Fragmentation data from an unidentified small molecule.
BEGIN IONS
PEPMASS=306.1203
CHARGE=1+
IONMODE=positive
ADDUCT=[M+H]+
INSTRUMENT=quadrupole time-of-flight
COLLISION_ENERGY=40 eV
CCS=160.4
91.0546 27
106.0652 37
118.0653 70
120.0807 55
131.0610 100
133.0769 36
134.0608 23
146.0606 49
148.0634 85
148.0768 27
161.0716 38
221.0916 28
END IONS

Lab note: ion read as [M+H]+, so M = 306.1203 - 1.0073 = 305.1130 Da.
36 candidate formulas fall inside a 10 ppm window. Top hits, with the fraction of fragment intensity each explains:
C13H15N5O4 +2.0 ppm, 100%
C11H17F2N5OS +2.7 ppm, 100%
C11H12FN9O -6.1 ppm, 100%
C13H15F4N3O -6.9 ppm, 100%
C8H13F2N9O2 -9.8 ppm, 100%
Tie-break: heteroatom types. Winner C13H15N5O4 (+2.0 ppm, RDBE 9); runner-up C11H12FN9O needs more element kinds.
Main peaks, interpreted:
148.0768 C9H10NO+, loss of C4H6N4O3
146.0606 C9H8NO+, loss of C4H8N4O3
120.0807 C8H10N+, loss of C5H6N4O4
118.0653 C8H8N+, loss of C5H8N4O4
106.0652 C7H8N+, loss of C6H8N4O4
This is methyl 2-{3-methyl-4-[2-(1H-1,2,3,4-tetrazol-1-yl)acetamido]phenoxy}acetate (C13H15N5O4): COC(=O)COc1ccc(NC(=O)Cn2cnnn2)c(C)c1
